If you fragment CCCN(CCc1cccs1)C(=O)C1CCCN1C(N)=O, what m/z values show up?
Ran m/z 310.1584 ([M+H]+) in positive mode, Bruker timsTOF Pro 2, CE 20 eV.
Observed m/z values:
    peak 70.0661 0.11
    peak 72.0825 0.06
    peak 111.0269 0.49
    peak 113.0714 0.39
    peak 141.0662 0.13
    peak 157.1347 0.07
    peak 170.1001 1.00
    peak 183.1163 0.02
    peak 267.1538 0.44
    peak 293.1330 0.32
Ion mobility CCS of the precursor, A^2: 251.2
